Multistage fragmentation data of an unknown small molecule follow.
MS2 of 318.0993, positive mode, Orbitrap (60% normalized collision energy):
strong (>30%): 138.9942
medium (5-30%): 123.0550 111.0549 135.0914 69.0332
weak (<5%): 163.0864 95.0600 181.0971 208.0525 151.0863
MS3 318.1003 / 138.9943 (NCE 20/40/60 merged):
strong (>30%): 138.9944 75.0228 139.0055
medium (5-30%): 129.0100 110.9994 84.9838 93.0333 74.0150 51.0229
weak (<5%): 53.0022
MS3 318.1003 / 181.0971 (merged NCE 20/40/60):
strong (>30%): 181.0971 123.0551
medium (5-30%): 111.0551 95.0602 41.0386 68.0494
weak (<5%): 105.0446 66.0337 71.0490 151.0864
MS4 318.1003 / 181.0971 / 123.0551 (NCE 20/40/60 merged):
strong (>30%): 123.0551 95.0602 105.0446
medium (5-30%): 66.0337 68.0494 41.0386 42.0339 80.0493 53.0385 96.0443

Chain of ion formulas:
C16H17ClN3O2+, minus C9H13N3O gives C7H4ClO+
Adduct: [M+H]+
Formula: C16H16ClN3O2
Smiles: Cc1ccc(=O)n(CC2CN(C(=O)c3ccccc3Cl)C2)n1
